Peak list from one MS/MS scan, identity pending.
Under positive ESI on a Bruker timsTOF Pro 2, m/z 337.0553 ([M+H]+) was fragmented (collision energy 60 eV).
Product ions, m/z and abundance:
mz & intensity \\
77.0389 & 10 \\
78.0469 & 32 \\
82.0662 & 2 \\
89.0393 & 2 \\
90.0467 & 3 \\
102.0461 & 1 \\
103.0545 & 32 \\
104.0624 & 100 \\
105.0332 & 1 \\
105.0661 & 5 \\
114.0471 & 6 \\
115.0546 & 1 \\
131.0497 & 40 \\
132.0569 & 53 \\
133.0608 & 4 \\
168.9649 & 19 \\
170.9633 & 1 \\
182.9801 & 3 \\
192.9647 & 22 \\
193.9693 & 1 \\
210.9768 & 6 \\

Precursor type [M+H]+; M(neutral) = 337.0553 - 1.0073 = 336.0480 Da.
Allowing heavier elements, C15H17BrN2O2 fits at +2.0 ppm (RDBE 8).
Subformula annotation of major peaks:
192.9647 C9H6Br+, loss of C6H12N2O2
132.0569 C9H8O+, loss of C6H10BrN2O
131.0497 C9H7O+, loss of C6H11BrN2O
104.0624 C8H8+, loss of C7H10BrN2O2
103.0545 C8H7+, loss of C7H11BrN2O2
Proposed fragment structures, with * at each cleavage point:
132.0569 *C(=O)c1cc(*)ccc1CC
131.0497 *C(=O)c1cc(*)ccc1CC
104.0624 *c1ccc(CC)c(*)c1
103.0545 *c1ccc(CC)c(*)c1
Record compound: 5-bromo-2-ethyl-N-[(2-ethyl-1,3-oxazol-4-yl)methyl]benzamide [C15H17BrN2O2] CCc1nc(CNC(=O)c2cc(Br)ccc2CC)co1
